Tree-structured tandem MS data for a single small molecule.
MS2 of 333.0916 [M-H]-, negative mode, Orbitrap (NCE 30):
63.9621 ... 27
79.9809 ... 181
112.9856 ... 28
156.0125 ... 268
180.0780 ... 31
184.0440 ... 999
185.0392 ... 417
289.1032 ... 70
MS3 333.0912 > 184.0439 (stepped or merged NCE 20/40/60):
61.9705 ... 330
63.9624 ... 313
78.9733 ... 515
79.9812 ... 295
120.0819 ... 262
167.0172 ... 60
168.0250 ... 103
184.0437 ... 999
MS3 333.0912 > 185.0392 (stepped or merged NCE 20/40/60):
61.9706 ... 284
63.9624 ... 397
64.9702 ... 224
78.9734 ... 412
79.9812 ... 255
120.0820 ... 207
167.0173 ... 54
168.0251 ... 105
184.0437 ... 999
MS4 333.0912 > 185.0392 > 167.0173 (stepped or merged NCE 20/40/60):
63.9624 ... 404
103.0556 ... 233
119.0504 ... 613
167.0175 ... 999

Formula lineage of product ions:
C16H17N2O4S- -(C8H7NO2)-> C8H10NO2S-
C16H17N2O4S- -(C9H8O2)-> C7H9N2O2S-
{"formula": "C16H18N2O4S", "smiles": "CCc1ccc(S(=O)(=O)NC(C)c2cccnc2)cc1C(=O)O"}
